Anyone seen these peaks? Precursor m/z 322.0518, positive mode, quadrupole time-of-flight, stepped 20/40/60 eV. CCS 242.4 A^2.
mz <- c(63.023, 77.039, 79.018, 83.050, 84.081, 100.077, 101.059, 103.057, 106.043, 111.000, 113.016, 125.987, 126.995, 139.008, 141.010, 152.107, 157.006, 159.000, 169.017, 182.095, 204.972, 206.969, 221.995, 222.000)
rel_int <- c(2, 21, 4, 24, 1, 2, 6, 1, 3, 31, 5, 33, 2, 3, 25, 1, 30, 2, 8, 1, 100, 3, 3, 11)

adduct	[M+H]+
neutral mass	321.0438
precursor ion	C12H17ClNO5S+
fragments	222.000 C7H9ClNO3S+, 204.972 C7H6ClO3S+, 141.010 C7H6ClO+, 113.016 C6H6Cl+, 111.000 C6H4Cl+, 101.059 C5H9O2+, 83.050 C5H7O+, 77.039 C6H5+
formula	C12H16ClNO5S
smiles	COc1ccc(S(=O)(=O)NC2CC(O)C(O)C2)cc1Cl
